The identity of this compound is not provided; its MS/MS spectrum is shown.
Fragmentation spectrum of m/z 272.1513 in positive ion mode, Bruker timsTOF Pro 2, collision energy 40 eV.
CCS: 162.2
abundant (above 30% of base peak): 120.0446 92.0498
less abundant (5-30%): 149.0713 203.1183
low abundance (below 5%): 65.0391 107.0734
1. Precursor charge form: [M+H]+
2. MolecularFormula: C14H17N5O
3. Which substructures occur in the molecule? amide, pyridine, piperidine
4. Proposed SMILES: Cc1cncc(C(=O)N2CCCC(n3ccnn3)C2)c1
